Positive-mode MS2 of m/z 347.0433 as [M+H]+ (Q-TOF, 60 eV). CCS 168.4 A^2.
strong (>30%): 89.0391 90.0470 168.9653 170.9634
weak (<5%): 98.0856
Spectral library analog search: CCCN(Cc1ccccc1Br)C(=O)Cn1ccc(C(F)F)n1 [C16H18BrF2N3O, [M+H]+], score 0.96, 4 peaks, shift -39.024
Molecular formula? C13H19BrN2O2S
Functional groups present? tertiary amine, sulfonamide, benzene ring, aryl bromide
Output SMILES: CS(=O)(=O)N1CCCN(Cc2ccc(Br)cc2)CC1
State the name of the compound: 1-[(4-bromophenyl)methyl]-4-methanesulfonyl-1,4-diazepane
